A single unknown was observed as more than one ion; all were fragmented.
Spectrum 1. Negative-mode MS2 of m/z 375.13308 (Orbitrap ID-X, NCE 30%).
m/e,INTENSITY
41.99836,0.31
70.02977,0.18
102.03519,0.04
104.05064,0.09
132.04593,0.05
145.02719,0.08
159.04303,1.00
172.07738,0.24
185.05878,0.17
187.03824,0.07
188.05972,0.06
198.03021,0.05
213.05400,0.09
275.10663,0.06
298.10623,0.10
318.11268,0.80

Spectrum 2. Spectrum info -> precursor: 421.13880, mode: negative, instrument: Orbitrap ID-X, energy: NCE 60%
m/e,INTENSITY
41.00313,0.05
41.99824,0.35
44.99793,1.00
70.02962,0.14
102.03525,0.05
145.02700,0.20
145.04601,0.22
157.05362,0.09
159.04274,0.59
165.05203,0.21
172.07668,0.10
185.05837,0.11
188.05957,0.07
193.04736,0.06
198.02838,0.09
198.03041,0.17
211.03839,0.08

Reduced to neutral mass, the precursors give 376.1404 from 375.13308 as [M-H]-, 376.1406 from 421.13880 as [M+HCOO]-.
1. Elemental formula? C20H19F3N2O2
2. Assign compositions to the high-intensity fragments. from the [M-H]- precursor, 318.11268 C18H15F3NO-, 185.05878 C10H8F3-, 159.04303 C8H6F3-, 70.02977 C3H4NO-, 41.99836 CNO-
3. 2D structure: CNC(=O)C(NC(=O)C1CC1c1ccc(C(F)(F)F)cc1)c1ccccc1
